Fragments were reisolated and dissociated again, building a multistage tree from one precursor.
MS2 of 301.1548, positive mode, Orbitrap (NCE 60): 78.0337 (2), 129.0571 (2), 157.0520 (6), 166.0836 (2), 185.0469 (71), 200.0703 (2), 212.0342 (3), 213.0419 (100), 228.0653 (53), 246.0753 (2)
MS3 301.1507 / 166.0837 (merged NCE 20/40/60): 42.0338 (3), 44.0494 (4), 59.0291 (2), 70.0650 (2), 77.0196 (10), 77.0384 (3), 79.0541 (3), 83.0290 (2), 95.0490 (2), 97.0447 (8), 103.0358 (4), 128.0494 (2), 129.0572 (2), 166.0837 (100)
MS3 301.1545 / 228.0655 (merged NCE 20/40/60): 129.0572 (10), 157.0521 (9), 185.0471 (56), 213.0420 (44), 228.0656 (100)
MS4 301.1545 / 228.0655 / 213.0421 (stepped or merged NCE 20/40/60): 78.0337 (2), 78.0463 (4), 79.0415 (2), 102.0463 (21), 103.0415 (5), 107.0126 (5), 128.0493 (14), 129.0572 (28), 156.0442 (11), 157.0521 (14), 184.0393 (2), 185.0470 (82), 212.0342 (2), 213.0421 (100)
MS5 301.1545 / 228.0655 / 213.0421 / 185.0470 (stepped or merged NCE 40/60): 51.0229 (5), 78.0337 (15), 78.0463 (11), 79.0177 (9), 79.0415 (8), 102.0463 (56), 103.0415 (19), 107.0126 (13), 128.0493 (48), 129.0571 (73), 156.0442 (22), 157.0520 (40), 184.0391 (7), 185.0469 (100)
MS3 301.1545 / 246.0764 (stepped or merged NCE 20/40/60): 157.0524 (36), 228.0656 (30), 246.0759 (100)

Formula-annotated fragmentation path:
C17H21N2O3+, minus C4H11N gives C13H10NO3+, minus CH3 gives C12H7NO3+, minus CO gives C11H7NO2+
{"adduct": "[M+H]+", "formula": "C17H20N2O3", "smiles": "CCN(CC)C(=O)c1cccnc1Oc1ccccc1OC", "name": "N,N-diethyl-2-(2-methoxyphenoxy)nicotinamide"}
